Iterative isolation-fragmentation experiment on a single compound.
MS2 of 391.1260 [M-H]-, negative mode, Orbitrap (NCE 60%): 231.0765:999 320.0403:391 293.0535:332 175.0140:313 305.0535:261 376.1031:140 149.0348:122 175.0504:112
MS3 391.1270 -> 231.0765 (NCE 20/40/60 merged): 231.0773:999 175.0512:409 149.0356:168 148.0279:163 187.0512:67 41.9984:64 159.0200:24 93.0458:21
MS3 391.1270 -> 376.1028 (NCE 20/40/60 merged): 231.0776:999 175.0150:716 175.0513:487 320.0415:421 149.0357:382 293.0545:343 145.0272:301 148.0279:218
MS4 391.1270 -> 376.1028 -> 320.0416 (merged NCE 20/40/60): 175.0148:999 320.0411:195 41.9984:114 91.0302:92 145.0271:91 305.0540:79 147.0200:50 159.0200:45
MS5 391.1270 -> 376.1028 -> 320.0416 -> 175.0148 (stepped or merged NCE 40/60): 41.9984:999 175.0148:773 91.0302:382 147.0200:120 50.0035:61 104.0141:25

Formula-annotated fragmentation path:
C20H18F3N2O3- -(C8H7F3)-> C12H11N2O3-
C20H18F3N2O3- -(CH3)-> C19H15F3N2O3- -(C4H8)-> C15H7F3N2O3-
Elemental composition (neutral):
C20H19F3N2O3
Please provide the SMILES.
COc1ccc(NC(=O)c2cccc(C(F)(F)F)c2)cc1N1CCCCC1=O
What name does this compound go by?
N-[4-methoxy-3-(2-oxopiperidin-1-yl)phenyl]-3-(trifluoromethyl)benzamide
